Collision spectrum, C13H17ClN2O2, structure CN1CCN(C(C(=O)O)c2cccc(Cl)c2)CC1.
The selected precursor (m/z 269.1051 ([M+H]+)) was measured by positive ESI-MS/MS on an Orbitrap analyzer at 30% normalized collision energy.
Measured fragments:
masses = np.array([269.105,223.100,180.058,169.005,101.107,100.099,99.092,70.065,58.065])
heights = np.array([21,36,5,3,60,100,14,7,95])
ion = ["C13H18ClN2O2+","C12H16ClN2+","C10H11ClN+","C8H6ClO2+","C5H13N2+","C5H12N2+","C5H11N2+","C4H8N+","C3H8N+"]
